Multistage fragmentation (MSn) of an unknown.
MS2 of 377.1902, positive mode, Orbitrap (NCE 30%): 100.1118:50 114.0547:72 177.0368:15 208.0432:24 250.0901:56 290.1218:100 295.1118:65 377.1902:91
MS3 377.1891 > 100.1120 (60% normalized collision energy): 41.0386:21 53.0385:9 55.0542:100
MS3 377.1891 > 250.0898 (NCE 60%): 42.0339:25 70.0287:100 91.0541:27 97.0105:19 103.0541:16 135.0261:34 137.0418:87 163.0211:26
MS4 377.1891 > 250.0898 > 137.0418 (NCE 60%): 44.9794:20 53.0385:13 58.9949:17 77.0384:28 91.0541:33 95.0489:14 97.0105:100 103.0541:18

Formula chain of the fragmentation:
C20H29N2O3S+ -(C14H15NO3S)-> C6H14N+
C20H29N2O3S+ -(C7H13NO)-> C13H16NO2S+ -(C5H7NO2)-> C8H9S+
Q: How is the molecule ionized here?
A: [M+H]+
Q: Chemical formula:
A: C20H28N2O3S
Q: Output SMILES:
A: O=C(NC1CCCCC1)C1CCc2sc(C(=O)N3CCOCC3)cc2C1
Q: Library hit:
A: N-CYCLOHEXYL-2-(MORPHOLINE-4-CARBONYL)-4,5,6,7-TETRAHYDRO-1-BENZOTHIOPHENE-5-CARBOXAMIDE
